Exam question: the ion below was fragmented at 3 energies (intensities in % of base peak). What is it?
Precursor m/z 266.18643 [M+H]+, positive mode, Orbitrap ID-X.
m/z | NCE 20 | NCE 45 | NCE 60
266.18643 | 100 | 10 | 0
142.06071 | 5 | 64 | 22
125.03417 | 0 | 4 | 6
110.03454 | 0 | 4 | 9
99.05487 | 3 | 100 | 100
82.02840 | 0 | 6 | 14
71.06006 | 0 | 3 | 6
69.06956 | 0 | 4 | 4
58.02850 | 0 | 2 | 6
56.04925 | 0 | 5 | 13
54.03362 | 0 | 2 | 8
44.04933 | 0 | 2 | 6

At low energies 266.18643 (C14H24N3O2+) dominates the spectrum; 99.05487 (C4H7N2O+) does so at high energies.
Based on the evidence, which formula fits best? C14H23N3O2. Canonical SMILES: CCC(NC(=O)c1cc(=O)[nH]n1C)C1CCCCC1.
